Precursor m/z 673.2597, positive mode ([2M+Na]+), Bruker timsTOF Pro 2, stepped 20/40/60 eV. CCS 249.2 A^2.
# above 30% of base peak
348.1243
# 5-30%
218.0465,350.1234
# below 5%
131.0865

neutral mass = 325.1348
precursor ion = C32H46N2NaO8S2+
fragments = 348.1243 C16H23NNaO4S+; 218.0465 C6H13NNaO4S+
formula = C16H23NO4S
rdbe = 6
groups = ester; methoxy; sulfonamide; benzene ring
smiles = COC(=O)C(C)(C)CS(=O)(=O)NC1CCCc2ccccc21
name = methyl 2,2-dimethyl-3-[(1,2,3,4-tetrahydronaphthalen-1-yl)sulfamoyl]propanoate
